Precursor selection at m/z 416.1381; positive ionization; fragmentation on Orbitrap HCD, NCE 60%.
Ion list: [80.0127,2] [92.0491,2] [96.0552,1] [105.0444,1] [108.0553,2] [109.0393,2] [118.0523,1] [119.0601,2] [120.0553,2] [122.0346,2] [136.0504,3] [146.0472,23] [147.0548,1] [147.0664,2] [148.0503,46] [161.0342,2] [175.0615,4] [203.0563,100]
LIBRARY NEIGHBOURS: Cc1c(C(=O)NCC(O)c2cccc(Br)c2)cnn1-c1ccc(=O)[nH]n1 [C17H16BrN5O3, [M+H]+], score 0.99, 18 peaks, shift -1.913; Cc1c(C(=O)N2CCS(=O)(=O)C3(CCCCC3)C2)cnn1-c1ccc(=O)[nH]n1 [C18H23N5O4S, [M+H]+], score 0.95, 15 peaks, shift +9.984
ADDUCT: [M+H]+
CANDIDATE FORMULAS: C19H21N5O4S (-1.4 ppm), C9H25ClF3N9S2 (-1.6 ppm), C20H22FN5S2 (+1.8 ppm), C23H13N9 (+3.4 ppm); 88 CHNOPSFCl formulas within 5 ppm
FORMULA: C19H21N5O4S
GROUPS: amide; sulfone; benzene ring; pyrazole
SMILES: CCC(CS(=O)(=O)c1ccccc1)NC(=O)c1cnn(-c2ccc(=O)[nH]n2)c1C
